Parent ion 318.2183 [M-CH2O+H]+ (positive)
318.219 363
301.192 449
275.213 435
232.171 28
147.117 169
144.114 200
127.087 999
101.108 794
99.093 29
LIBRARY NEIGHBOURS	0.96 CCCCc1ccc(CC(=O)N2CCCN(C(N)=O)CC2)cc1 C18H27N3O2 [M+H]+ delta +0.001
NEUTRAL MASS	347.2209
FORMULA	C19H29N3O3
NEUTRAL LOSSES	H3N (ammonia) to 301.192, CHNO (isocyanic acid) to 275.213
GROUPS	amide; methoxy; pyrrolidine
SMILES	COC1CC(C(N)=O)N(C(=O)c2cc(C)n(C3CCCCC3)c2C)C1
INSTRUMENT	Bruker timsTOF Pro 2
COLLISION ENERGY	20 eV
CCS	182.1
